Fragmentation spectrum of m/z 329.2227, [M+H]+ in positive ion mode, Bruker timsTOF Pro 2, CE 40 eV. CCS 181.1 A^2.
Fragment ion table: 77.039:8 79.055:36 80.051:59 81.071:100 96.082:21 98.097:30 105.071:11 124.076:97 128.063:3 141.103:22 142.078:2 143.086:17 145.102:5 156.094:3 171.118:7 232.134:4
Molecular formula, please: C20H28N2O2. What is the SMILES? Cc1ccc(C2(CNC(=O)N3CC4CCC3C4)CCOCC2)cc1.
